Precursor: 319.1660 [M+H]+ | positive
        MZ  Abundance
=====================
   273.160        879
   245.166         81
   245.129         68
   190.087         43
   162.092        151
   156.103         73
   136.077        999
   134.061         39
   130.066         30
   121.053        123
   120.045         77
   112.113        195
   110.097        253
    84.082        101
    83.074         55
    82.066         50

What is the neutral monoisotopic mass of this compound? 318.1580. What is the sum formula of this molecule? C17H22N2O4. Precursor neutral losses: CH2O2 (formic acid (or H2O + CO)) to 273.160. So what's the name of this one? 1-[1-(2-methoxyphenyl)-2-oxopyrrolidin-3-yl]piperidine-2-carboxylic acid. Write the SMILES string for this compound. COc1ccccc1N1CCC(N2CCCCC2C(=O)O)C1=O. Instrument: Bruker timsTOF Pro 2. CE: 40 eV. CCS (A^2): 174.3.
